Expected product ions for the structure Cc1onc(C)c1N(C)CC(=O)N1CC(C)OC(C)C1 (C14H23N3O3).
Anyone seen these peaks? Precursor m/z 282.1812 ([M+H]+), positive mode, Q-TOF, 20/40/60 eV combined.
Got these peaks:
+++ [30-100%]: m/z 98.0606 / 100.0762 / 126.0556 / 128.1077 / 139.0872 / 241.1554
++ [5-30%]: m/z 70.0662 / 282.1820
